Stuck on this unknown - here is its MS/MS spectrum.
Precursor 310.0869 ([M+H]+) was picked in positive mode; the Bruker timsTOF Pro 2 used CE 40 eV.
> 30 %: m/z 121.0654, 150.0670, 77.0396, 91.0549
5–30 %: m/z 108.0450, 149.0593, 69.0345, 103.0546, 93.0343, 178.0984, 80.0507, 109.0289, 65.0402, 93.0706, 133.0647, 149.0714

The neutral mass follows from [M+H]+ as 310.0869 - 1.0073 = 309.0796 Da.
The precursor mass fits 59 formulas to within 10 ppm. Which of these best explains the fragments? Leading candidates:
C8H10F3N7O3 -0.3 ppm, 100%
C10H16FN3O5S +0.5 ppm, 100%
C11H20NO5PS -1.2 ppm, 100%
C13H15N3O4S +4.2 ppm, 100%
NOTE: C13H15N3O4S and C8H10F3N7O3 tie on coverage -> reporting C13H15N3O4S (+4.2 ppm, RDBE 8)
Sub-formulas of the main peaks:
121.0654 C8H9O+, loss of C5H7N3O3S
103.0546 C8H7+, loss of C5H9N3O4S
93.0706 C7H9+, loss of C6H7N3O4S
93.0343 C6H5O+, loss of C7H11N3O3S
91.0549 C7H7+, loss of C6H9N3O4S
77.0396 C6H5+, loss of C7H11N3O4S; phenyl
65.0402 C5H5+, loss of C8H11N3O4S
Here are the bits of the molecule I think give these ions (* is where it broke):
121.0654 *c1cccc(OCC)c1
93.0343 *Oc1cccc(*)c1
77.0396 *c1cccc(*)c1
These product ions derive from CCOc1cccc(S(=O)(=O)Nc2noc(C3CC3)n2)c1, molecular formula C13H15N3O4S.
Heads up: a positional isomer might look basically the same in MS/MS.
